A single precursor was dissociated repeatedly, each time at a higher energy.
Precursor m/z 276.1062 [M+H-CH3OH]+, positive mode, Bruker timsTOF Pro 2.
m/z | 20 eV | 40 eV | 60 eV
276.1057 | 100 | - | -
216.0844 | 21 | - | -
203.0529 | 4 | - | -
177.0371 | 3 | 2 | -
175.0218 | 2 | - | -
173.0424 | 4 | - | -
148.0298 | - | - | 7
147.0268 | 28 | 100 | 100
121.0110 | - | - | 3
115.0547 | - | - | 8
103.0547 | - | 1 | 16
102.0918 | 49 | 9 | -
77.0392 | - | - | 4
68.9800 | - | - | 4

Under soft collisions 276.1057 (C15H18NO2S+) leads; under hard collisions 147.0268 (C9H7S+) leads.
Fragments	216.0844 C13H14NS+; 147.0268 C9H7S+; 102.0918 C5H12NO+
Formula	C16H21NO3S
Smiles	CCN(CC(OC)OC)C(=O)Cc1csc2ccccc12
Name	2-(1-benzothiophen-3-yl)-N-(2,2-dimethoxyethyl)-N-ethylacetamide
